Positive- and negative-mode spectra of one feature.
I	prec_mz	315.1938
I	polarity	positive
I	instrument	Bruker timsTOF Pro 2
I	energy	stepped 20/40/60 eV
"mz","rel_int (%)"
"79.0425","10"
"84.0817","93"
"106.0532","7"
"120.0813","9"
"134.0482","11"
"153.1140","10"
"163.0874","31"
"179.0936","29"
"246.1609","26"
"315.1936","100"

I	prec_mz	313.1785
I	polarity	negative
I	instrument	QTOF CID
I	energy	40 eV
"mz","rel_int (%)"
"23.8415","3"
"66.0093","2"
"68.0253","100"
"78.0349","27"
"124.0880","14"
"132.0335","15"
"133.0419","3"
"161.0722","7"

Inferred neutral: 314.1865 from 315.1938 as [M+H]+, 314.1858 from 313.1785 as [M-H]-
formula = C16H22N6O
fragments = from the [M-H]- precursor, 161.0722 C9H9N2O-; 132.0335 C5H2N5-; 124.0880 C6H10N3-; 78.0349 C5H4N-; 68.0253 C2H2N3-
name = N-[1-(pyridin-4-yl)propyl]-3-(1H-1,2,4-triazol-1-yl)piperidine-1-carboxamide
smiles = CCC(NC(=O)N1CCCC(n2cncn2)C1)c1ccncc1
